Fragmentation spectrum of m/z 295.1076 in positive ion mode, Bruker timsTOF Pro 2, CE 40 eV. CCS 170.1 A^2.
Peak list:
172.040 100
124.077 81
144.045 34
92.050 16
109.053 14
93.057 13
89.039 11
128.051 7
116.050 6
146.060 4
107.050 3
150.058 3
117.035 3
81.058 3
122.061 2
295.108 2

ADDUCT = [M+H]+
FORMULA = C17H14N2O3
NAME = N-(3-methoxyphenyl)-1-oxo-1,2-dihydroisoquinoline-4-carboxamide
SMILES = COc1cccc(NC(=O)c2c[nH]c(=O)c3ccccc23)c1
